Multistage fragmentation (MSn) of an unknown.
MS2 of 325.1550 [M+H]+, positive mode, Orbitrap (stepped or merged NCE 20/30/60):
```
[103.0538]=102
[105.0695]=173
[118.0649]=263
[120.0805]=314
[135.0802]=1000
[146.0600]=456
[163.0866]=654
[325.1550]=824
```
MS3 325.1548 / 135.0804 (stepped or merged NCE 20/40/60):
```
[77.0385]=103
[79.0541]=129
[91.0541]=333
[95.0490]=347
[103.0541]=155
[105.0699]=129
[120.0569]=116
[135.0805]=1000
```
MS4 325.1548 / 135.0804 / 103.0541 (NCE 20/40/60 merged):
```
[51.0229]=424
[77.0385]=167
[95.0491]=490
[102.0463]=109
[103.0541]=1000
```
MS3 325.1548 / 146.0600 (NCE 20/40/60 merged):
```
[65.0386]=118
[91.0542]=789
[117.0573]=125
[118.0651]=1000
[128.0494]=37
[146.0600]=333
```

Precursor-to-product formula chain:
C19H21N2O3+, minus C10H10N2O2 gives C9H11O+, minus CH4O gives C8H7+
C19H21N2O3+, minus C10H13NO2 gives C9H8NO+
Q: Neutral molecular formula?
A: C19H20N2O3
Q: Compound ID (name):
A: 2-(3-methoxy-4-methylphenyl)-N-(1-oxo-1,2,3,4-tetrahydroisoquinolin-5-yl)acetamide
Q: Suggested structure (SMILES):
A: c1ccc(NC(=O)Cc2ccc(C)c(OC)c2)c2c1C(=O)NCC2
